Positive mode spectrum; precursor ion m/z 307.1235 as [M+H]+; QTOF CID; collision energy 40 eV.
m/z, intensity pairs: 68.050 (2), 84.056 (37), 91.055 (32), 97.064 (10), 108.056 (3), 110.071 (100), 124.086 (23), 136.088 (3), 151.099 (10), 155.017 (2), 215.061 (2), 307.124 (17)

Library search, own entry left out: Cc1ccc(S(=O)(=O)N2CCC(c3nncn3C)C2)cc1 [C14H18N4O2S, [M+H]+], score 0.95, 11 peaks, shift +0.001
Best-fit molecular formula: C14H18N4O2S
What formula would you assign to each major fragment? 151.099 C7H11N4+, 124.086 C6H10N3+, 110.071 C5H8N3+, 91.055 C7H7+, 84.056 C3H6N3+
Does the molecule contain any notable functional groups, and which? sulfonamide; benzene ring; pyrrolidine
Structure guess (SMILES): Cc1cccc(S(=O)(=O)N2CCC(c3nncn3C)C2)c1
Which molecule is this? 4-methyl-3-[1-(3-methylbenzenesulfonyl)pyrrolidin-3-yl]-4H-1,2,4-triazole
